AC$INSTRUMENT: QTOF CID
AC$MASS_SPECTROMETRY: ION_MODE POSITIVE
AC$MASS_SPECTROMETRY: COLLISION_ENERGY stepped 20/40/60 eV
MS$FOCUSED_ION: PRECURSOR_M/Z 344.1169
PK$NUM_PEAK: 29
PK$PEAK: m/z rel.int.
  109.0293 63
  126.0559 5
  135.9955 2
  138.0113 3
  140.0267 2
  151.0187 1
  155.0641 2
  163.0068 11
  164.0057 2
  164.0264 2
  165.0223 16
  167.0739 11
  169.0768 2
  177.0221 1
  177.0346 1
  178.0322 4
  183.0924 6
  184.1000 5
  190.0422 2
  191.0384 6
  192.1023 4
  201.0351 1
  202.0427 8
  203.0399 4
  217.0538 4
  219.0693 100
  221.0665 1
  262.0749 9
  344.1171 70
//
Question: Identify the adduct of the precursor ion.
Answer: [M+H]+
Question: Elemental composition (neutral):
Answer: C18H18ClN3O2
Question: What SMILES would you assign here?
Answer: Cc1ccc(C(=O)NC2CCN(c3ccc(Cl)cc3C#N)CC2)o1
Question: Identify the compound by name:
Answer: N-[1-(4-chloro-2-cyanophenyl)piperidin-4-yl]-5-methylfuran-2-carboxamide
